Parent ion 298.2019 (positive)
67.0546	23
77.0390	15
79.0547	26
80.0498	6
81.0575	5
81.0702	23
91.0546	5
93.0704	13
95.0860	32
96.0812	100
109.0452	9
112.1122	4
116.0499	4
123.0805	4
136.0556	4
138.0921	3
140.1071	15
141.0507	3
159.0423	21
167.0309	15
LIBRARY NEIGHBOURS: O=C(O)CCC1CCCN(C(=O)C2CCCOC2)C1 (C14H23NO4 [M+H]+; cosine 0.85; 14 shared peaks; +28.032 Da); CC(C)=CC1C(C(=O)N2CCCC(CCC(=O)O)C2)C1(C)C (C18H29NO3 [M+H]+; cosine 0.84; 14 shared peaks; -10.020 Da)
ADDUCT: [M+H]+
NEUTRAL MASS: 297.1940
CANDIDATE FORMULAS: C16H27NO4 (+2.1 ppm), C10H28N5O3P (+5.5 ppm), C14H24FN5O (-6.3 ppm), C9H24FN7O3 (+7.3 ppm); 11 CHNOPSFCl formulas within 10 ppm
FORMULA: C16H27NO4
SMILES: O=C(O)CCC1CCCN(C(=O)C(O)C2CCCCC2)C1
INSTRUMENT: Bruker timsTOF Pro 2
COLLISION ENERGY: 60 eV
CCS: 171.5
